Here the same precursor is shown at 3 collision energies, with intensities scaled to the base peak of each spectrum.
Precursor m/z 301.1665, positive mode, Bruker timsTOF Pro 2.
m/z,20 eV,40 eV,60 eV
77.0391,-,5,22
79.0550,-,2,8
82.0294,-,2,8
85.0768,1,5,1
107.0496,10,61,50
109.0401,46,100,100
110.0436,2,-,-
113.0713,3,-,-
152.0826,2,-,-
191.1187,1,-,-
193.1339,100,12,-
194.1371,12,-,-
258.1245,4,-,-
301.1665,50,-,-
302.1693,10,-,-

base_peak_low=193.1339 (C11H17N2O+); base_peak_high=109.0401 (C5H5N2O+)
Adduct	[M+H]+
Fragments	193.1339 C11H17N2O+; 109.0401 C5H5N2O+; 107.0496 C7H7O+; 77.0391 C6H5+
Formula	C16H20N4O2
Smiles	Cc1[nH]ncc1C(=O)N1CCN(Cc2cccc(O)c2)CC1
